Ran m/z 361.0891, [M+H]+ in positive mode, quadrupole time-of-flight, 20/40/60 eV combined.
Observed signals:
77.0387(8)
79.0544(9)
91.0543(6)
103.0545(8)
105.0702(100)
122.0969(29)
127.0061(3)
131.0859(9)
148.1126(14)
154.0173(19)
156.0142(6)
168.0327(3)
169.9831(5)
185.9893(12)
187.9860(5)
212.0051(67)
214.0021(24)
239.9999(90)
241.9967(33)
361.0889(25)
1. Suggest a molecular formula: C17H17ClN4OS
2. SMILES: CC(Sc1nc2cc(Cl)cnc2[nH]1)C(=O)NCCc1ccccc1
